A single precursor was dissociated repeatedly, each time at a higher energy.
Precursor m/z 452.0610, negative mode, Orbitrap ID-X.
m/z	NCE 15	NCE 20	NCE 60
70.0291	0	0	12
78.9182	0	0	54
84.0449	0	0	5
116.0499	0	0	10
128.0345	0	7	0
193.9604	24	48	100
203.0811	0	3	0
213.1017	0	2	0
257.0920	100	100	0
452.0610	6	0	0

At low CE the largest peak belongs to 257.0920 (C14H13N2O3-); by high CE, 193.9604 (C8H5BrN-) is largest.
1. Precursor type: [M-H]-
2. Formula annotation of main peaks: 257.0920 C14H13N2O3-, 193.9604 C8H5BrN-, 116.0499 C8H6N-, 78.9182 Br-
3. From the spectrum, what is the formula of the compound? C22H20BrN3O3
4. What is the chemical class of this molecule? Carboxylic acids and derivatives
5. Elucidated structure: O=C(CCn1ccc2c(Br)cccc21)NC(Cc1c[nH]c2ccccc12)C(=O)O
